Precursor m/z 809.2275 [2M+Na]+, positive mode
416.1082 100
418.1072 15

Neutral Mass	393.1181
Formula	C18H23N3O3S2
Instrument	Bruker timsTOF Pro 2
Collision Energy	40 eV
Ccs	277.8
